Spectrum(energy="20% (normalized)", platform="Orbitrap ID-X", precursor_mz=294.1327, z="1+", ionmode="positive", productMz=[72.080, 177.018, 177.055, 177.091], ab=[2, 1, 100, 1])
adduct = [M+H]+
formula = C15H19NO5
precursor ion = C15H20NO5+
smiles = c12ccc(C(=O)NC(C(=O)O)C(C)C)cc1OCCCO2
